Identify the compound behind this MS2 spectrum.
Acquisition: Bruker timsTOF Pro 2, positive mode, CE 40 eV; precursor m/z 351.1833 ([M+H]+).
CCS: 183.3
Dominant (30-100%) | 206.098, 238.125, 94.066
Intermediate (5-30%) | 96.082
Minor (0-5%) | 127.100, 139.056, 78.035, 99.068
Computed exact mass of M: 350.1754. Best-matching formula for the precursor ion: C17H24FN4O3+. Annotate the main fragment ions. 238.125 C13H17FNO2+, 206.098 C12H13FNO+, 139.056 C8H8FO+, 96.082 C6H10N+. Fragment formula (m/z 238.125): C13H17FNO2+. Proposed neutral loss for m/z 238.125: C4H7N3O. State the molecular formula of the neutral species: C17H23FN4O3. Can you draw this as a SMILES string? CCn1c(C2CC(OC)CN2CCOc2ccc(F)cc2)n[nH]c1=O.
